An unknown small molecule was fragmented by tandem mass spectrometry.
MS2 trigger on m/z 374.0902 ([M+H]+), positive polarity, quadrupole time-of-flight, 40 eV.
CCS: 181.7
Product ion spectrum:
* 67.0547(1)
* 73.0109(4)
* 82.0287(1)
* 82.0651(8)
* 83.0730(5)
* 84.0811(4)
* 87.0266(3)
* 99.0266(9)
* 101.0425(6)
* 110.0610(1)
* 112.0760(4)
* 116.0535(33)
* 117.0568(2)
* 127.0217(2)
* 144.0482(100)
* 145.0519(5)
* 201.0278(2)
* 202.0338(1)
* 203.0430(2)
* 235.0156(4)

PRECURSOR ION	C14H15F3N5O2S+
FRAGMENTS	144.0482 C6H10NOS+; 116.0535 C5H10NS+; 101.0425 C5H9S+; 99.0266 C5H7S+; 82.0651 C5H8N+
FORMULA	C14H14F3N5O2S
RDBE	9
GROUPS	lactam; thioether; benzene ring; trifluoromethyl
SMILES	O=C1NCCCCC1Sc1nnnn1-c1ccc(OC(F)(F)F)cc1
